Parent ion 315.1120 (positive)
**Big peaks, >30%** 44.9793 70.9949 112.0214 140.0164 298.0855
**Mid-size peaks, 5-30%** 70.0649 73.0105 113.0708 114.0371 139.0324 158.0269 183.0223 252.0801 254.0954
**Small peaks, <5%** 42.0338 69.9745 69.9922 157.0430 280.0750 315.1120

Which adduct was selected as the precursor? [M+H]+
Formula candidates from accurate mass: C15H15ClN6 (+0.2 ppm), C12H18N4O4S (-0.5 ppm), C14H19ClN2O4 (+4.4 ppm), C13H14N8S (-4.7 ppm); 26 CHNOPSFCl formulas within 5 ppm
Based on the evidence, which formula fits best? C12H18N4O4S
Interpreted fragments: 298.0855 C12H16N3O4S+; 252.0801 C11H14N3O2S+; 183.0223 C7H7N2O2S+; 140.0164 C6H6NOS+; 114.0371 C5H8NS+; 113.0708 C5H9N2O+; 112.0214 C5H6NS+; 70.0649 C4H8N+
Compound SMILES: Cc1nc(C)sc1C(=O)NC(CCCNC(N)=O)C(=O)O
Instrument: Orbitrap ID-X, MSn scans merged into one pseudo-MS2
Which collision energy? stepped or merged NCE 15/20/40/60
